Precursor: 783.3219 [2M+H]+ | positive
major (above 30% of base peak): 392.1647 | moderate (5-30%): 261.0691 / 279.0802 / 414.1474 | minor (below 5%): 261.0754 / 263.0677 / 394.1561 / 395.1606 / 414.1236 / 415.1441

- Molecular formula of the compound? C19H25N3O4S
- Contained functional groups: ester; amide; thiophene; pyrimidine
- Tentative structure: Cc1c(C(=O)OCC(=O)NCC(C)C)sc2nc3n(c(=O)c12)CCCCC3
- Instrument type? Bruker timsTOF Pro 2
- Which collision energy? 60 eV
- CCS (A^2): 273.4
